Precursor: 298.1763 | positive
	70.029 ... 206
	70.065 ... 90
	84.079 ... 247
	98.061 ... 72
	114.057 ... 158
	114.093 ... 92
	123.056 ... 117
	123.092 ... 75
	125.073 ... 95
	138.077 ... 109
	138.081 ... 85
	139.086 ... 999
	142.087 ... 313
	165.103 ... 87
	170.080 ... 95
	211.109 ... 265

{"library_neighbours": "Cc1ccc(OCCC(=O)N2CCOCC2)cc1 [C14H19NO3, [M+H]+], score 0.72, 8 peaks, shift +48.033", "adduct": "[M+H]+", "candidate_formulas": "C14H23N3O4 (+0.6 ppm), C12H25F2N3OS (+1.3 ppm), C8H24N7O3P (+4.0 ppm), C12H28NO5P (-5.0 ppm); 18 CHNOPSFCl formulas within 10 ppm", "formula": "C14H23N3O4", "fragments": "211.109 C10H15N2O3+; 142.087 C7H12NO2+; 139.086 C7H11N2O+; 125.073 C6H9N2O+; 123.056 C6H7N2O+; 114.057 C5H8NO2+; 84.079 C5H10N+; 70.029 C3H4NO+", "smiles": "CC1C(=O)NCCCN1C(=O)CCC(=O)N1CCOCC1", "instrument": "Bruker timsTOF Pro 2", "collision_energy": "60 eV", "ccs": "170.7"}
